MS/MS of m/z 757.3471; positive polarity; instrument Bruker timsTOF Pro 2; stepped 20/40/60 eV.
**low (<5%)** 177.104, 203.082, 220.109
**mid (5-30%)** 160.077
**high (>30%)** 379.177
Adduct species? [2M+H]+
Uncharged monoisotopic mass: 378.1692
Assigned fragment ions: 379.177 C21H23N4O3+; 220.109 C11H14N3O2+; 160.077 C10H10NO+
Elemental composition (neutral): C21H22N4O3
Resolved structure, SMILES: CN1C(=O)CC(C(=O)NC2CC(=O)N(c3ccccc3)C2)C1c1cccnc1
